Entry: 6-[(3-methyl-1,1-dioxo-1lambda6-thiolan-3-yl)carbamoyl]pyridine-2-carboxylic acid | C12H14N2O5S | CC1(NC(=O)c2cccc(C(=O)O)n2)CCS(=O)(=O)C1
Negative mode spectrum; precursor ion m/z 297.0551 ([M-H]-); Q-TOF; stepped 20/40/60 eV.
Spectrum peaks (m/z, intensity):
s 30-100%: 253.0650 [C11H13N2O3S-]
m 5-30%: 78.9859 [CH3O2S-] 121.0408 [C6H5N2O-]
